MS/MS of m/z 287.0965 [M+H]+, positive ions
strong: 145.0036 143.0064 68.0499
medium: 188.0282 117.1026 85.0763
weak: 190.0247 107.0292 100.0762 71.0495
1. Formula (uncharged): C13H16ClFN2O2
2. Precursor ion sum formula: C13H17ClFN2O2+
3. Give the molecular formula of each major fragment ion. 188.0282 C8H8ClFNO+; 143.0064 C7H5ClF+; 117.1026 C5H13N2O+; 85.0763 C4H9N2+; 68.0499 C4H6N+
4. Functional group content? amide; methoxy; secondary amine; benzene ring; pyrrolidine; aryl fluoride; aryl chloride
5. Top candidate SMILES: COC1CNCC1NC(=O)Cc1ccc(F)cc1Cl
6. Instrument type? Bruker timsTOF Pro 2
7. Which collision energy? 40 eV
8. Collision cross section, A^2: 163.8
